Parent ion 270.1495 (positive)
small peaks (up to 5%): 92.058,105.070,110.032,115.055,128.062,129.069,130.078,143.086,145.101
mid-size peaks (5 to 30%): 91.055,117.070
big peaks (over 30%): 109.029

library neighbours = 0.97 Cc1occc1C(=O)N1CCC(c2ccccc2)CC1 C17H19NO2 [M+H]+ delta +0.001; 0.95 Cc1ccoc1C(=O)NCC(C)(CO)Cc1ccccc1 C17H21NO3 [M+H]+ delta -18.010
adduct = [M+H]+
neutral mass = 269.1416
formula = C17H19NO2
precursor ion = C17H20NO2+
fragments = 145.101 C11H13+, 117.070 C9H9+, 109.029 C6H5O2+, 91.055 C7H7+
rdbe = 9
smiles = Cc1occc1C(=O)N1CCC(Cc2ccccc2)C1
instrument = Bruker timsTOF Pro 2
collision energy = 40 eV
ccs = 162.7
